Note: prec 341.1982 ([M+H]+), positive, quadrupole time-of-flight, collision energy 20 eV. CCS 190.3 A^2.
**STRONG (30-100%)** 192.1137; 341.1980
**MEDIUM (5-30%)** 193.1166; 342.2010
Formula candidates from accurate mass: C11H26ClFN8O (+2.1 ppm), C19H24N4O2 (+2.9 ppm), C12H29FN6S2 (+8.8 ppm); 36 CHNOPSFCl formulas within 10 ppm. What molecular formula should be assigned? C19H24N4O2. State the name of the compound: 1-[6-(diethylamino)pyridin-3-yl]-3-[(1R,2S)-2-hydroxy-2,3-dihydro-1H-inden-1-yl]urea. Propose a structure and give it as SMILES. CCN(CC)c1ccc(NC(=O)NC2c3ccccc3CC2O)cn1.
